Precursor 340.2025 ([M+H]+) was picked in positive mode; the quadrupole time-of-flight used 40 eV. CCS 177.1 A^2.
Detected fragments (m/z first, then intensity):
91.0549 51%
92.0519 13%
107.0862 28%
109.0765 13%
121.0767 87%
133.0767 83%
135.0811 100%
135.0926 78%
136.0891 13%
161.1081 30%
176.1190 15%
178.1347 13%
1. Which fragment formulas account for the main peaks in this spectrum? 176.1190 C10H14N3+; 161.1081 C10H13N2+; 135.0926 C8H11N2+; 135.0811 C9H11O+; 133.0767 C8H9N2+; 121.0767 C7H9N2+; 107.0862 C8H11+; 91.0549 C7H7+
2. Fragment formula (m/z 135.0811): C9H11O+
3. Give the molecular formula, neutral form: C20H25N3O2
4. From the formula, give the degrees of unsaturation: 10
5. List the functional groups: amide, benzene ring, pyridine, piperazine
6. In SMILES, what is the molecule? Cc1cccc(OC(C)C(=O)N2CCN(c3cccc(C)n3)CC2)c1
